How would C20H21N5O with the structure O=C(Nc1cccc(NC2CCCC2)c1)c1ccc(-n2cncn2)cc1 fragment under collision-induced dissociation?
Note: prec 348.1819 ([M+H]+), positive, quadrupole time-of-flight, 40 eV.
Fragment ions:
Major, >30% | 172.0511 [C9H6N3O+]
Moderate, 5-30% | 110.0604 / 145.0401 [C8H5N2O+] / 146.0718 [C8H8N3+] / 280.1193 [C15H14N5O+]
Minor, <5% | 92.0498 [C6H6N+] / 118.0289 [C7H4NO+] / 135.0556 [C7H7N2O+] / 262.1091 [C15H12N5+]
CCS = 198.7
